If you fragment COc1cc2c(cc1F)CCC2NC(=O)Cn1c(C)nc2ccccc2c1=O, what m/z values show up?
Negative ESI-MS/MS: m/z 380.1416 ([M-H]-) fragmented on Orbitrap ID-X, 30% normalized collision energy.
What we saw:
173.071;1000[C10H9N2O-] 159.056;145[C9H7N2O-]
199.050;98[C11H7N2O2-] 178.067;25
